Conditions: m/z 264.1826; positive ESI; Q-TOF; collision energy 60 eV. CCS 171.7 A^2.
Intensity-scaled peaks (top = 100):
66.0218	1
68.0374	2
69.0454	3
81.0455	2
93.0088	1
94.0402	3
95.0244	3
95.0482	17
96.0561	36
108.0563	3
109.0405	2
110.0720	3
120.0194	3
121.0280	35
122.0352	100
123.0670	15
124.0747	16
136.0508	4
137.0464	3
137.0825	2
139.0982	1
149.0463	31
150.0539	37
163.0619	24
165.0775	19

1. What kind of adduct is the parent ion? [M+H]+
2. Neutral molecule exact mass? 263.1746
3. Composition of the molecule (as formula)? C13H21N5O
4. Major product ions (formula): 165.0775 C7H9N4O+; 163.0619 C7H7N4O+; 150.0539 C6H6N4O+; 149.0463 C6H5N4O+; 122.0352 C5H4N3O+; 121.0280 C5H3N3O+; 96.0561 C4H6N3+; 95.0482 C6H7O+
5. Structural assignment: c1nc(N(C)C)ncc1NC(=O)NC(C)C1CCC1
6. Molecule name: 3-(1-cyclobutylethyl)-1-[2-(dimethylamino)pyrimidin-5-yl]urea
